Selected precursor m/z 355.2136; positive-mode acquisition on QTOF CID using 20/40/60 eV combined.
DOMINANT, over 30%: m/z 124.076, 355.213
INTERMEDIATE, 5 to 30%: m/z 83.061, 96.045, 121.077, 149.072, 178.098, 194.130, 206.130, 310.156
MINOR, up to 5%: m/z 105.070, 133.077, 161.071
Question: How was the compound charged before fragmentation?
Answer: [M+H]+
Question: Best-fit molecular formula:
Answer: C20H26N4O2
Question: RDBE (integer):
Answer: 10
Question: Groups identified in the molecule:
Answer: amide; lactam; benzene ring; imidazole
Question: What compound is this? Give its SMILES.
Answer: CCN1C(=O)CC(CNC(=O)Cc2ccc(C)cc2)C1c1nccn1C
